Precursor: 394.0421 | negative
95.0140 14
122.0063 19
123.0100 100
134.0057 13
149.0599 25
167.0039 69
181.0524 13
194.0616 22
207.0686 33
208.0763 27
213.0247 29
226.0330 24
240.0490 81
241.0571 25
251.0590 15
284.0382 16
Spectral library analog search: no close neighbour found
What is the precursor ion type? [M-H]-
Anyone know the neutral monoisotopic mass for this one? 395.0497
Top-ranked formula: C17H17NO6S2
How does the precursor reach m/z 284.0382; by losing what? C2H6O3S
What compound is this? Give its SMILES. CSc1cc(C(=O)O)ccc1NS(=O)(=O)c1ccc2c(c1)OCCCO2
Instrument: Bruker timsTOF Pro 2
CE: 60 eV
CCS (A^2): 188.6
